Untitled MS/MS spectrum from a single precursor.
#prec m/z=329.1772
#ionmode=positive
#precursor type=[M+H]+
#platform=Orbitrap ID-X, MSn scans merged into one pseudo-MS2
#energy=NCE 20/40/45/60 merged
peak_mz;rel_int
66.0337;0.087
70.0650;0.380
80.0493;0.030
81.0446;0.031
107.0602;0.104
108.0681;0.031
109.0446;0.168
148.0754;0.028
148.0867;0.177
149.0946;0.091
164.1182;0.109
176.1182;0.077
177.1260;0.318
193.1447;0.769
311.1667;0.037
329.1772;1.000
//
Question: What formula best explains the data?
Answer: C18H21FN4O
Question: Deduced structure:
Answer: Cc1cc(N2CCCC2)nc(CNC(=O)Cc2ccc(F)cc2)n1
